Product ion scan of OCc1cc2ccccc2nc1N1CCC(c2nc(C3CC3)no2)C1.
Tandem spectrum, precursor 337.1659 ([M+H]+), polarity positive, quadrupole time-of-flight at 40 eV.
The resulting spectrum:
mz = 109.041 115.055 142.066 182.097 183.094 194.086 207.092 208.094 209.108 235.087 237.103
I(rel) = 0.03 0.06 0.33 0.03 0.02 0.09 0.03 0.02 1.00 0.04 0.29
Collision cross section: 180.2
